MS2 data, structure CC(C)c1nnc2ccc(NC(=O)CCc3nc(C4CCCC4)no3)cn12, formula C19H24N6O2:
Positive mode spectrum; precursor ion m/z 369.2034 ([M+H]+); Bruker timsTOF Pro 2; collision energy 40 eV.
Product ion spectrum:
weak (below 5%): 125.035	162.067	177.114	203.094	231.125	244.096	257.104	274.131	369.205 | medium (5-30%): 190.062	217.073	301.142 | strong (above 30% of base peak): 108.057	259.120
